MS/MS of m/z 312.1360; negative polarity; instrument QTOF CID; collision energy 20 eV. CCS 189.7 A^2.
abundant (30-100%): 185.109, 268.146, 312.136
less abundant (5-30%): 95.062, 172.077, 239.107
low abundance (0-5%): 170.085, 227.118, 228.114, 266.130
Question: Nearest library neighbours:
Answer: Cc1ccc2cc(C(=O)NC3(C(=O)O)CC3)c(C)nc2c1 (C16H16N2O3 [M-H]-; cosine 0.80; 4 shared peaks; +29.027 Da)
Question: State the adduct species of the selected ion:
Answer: [M-H]-
Question: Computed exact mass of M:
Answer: 313.1426
Question: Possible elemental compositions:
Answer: C9H21ClFN7O2 (+1.1 ppm), C17H19N3O3 (+2.0 ppm), C15H16FN7 (-5.9 ppm), C12H28ClN3S2 (+6.3 ppm), C17H19F4N (-6.7 ppm); 35 CHNOPSFCl formulas within 10 ppm
Question: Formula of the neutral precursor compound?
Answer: C17H19N3O3
Question: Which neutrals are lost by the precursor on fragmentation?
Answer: CO2 (carbon dioxide) to 268.146
Question: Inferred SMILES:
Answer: C1(NC(=O)c2ccc(Cn3nc(C)cc3C)cc2)(C(=O)O)CC1
